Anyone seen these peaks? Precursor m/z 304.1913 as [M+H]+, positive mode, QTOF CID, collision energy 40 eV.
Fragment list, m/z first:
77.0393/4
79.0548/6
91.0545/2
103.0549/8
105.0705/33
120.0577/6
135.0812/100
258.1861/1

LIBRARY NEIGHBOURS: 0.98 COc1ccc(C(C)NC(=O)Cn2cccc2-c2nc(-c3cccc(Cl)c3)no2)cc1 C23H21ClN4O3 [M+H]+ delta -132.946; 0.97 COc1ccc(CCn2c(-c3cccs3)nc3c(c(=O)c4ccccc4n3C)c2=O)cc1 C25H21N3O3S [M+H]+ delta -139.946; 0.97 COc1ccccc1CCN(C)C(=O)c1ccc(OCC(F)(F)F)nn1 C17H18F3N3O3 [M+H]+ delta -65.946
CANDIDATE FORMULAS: C18H25NO3 (+1.9 ppm), C16H27F2NS (+2.6 ppm), C13H26ClN5O (+4.7 ppm), C15H29NO3S (-9.2 ppm), C16H24F3NO (+10.0 ppm); 12 CHNOPSFCl formulas within 10 ppm
FORMULA: C18H25NO3
PRECURSOR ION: C18H26NO3+
NAME: 1-[2-(4-methoxyphenyl)ethyl]-octahydro-1H-indole-2-carboxylic acid
SMILES: COc1ccc(CCN2C(C(=O)O)CC3CCCCC32)cc1
